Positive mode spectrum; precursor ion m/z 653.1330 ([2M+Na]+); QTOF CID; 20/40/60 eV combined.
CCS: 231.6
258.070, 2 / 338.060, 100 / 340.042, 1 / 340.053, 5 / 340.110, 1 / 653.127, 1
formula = C12H17N3O3S2
fragments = 338.060 C12H17N3NaO3S2+
smiles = CS(=O)(=O)Nc1nc2c(s1)CN(C(=O)CC1CC1)CC2
